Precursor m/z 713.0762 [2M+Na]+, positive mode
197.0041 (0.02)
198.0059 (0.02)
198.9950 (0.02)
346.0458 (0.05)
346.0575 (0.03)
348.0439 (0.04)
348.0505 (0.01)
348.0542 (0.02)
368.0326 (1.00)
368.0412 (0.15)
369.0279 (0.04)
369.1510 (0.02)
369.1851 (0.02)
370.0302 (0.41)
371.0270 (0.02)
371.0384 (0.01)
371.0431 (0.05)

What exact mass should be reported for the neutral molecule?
345.0438
Anyone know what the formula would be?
C14H16ClNO5S
Substructures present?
amide; sulfone; benzene ring; aryl chloride
Annotated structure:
O=C(NCC1CCS(=O)(=O)C1)c1cc(Cl)c2c(c1)OCCO2
Identify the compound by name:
8-chloro-N-[(1,1-dioxo-1lambda6-thiolan-3-yl)methyl]-2,3-dihydro-1,4-benzodioxine-6-carboxamide
Instrument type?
Bruker timsTOF Pro 2
Collision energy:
40 eV
CCS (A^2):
249.1
